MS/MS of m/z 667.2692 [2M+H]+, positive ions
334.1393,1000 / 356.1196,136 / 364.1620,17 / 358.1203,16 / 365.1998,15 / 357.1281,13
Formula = C17H20FN3OS
Precursor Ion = C34H41F2N6O2S2+
Instrument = Bruker timsTOF Pro 2
Collision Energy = 20 eV
Ccs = 250.4
